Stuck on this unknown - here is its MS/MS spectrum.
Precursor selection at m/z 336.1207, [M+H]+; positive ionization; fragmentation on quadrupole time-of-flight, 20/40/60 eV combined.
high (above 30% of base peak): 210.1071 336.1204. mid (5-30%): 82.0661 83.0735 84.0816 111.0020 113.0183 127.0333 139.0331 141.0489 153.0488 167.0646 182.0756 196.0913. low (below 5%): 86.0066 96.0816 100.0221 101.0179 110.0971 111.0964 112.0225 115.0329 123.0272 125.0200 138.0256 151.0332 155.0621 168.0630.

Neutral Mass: 335.1126
Fragments: 210.1071 C10H16N3S+; 196.0913 C9H14N3S+; 167.0646 C8H11N2S+; 153.0488 C7H9N2S+; 141.0489 C6H9N2S+; 127.0333 C5H7N2S+; 113.0183 C4H5N2S+; 82.0661 C5H8N+
Formula: C16H21N3OS2
Smiles: O=S(CCN1CCCN(c2nccs2)CC1)c1ccccc1
Name: 1-[2-(benzenesulfinyl)ethyl]-4-(1,3-thiazol-2-yl)-1,4-diazepane
